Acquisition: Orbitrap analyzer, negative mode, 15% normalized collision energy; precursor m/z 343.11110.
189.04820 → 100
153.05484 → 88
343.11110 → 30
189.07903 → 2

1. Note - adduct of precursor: [M-H]-
2. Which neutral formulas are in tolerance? C15H18F2N2O5 (0.0 ppm), C18H20N2O3S (-3.2 ppm), C16H14F2N6O (-3.9 ppm), C16H19F3N2OS (+3.9 ppm), C14H22ClN4O2P (+4.3 ppm); 39 CHNOPSFCl formulas within 5 ppm
3. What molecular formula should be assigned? C18H20N2O3S
4. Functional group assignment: carboxylic acid; amide; benzene ring; thiazole
5. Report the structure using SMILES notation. c1cc(C)ccc1-c1csc(NC(=O)C2CCCCC2C(=O)O)n1
